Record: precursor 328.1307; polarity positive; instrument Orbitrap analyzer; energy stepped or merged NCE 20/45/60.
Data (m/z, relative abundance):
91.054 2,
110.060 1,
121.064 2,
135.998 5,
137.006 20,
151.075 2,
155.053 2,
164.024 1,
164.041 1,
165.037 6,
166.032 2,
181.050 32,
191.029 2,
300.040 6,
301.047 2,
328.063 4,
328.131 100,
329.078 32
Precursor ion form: [M+Na]+. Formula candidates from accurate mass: C20H19NO2 (-0.3 ppm), C15H19F4NO (+3.9 ppm), C8H22F2N5O3P (-4.4 ppm); 15 CHNOPSFCl formulas within 5 ppm. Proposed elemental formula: C20H19NO2. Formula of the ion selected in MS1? C20H19NNaO2+. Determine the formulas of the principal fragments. 181.050 C10H8NNaO+. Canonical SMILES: Cc1ccc2cccc(OCC(=O)c3ccc(C)c(C)c3)c2n1.
